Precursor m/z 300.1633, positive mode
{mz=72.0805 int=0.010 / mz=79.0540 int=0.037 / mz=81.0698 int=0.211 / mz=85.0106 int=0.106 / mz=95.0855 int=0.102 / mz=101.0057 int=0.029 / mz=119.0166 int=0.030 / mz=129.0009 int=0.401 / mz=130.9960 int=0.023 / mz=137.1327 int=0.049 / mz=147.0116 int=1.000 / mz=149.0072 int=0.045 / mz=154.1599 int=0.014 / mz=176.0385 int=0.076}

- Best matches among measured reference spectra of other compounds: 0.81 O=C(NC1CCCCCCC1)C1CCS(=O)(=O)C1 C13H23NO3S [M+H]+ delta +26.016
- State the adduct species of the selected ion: [M+H]+
- Possible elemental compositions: C15H25NO3S (+1.7 ppm), C11H25NO8 (-6.7 ppm), C14H28Cl2FN (-7.6 ppm); 20 CHNOPSFCl formulas within 10 ppm
- Empirical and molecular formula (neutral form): C15H25NO3S
- MS2 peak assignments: 147.0116 C5H7O3S+, 129.0009 C5H5O2S+, 81.0698 C6H9+
- Give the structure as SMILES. O=S1(=O)CCC(C(=O)N2CC3(C)CCC(C3)C2(C)C)C1
- Structure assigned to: 3-[(1R,5S)-1,4,4-trimethyl-3-azabicyclo[3.2.1]octane-3-carbonyl]-1lambda6-thiolane-1,1-dione
- Instrument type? Bruker timsTOF Pro 2
- CE: 40 eV
- Collision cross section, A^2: 166.4
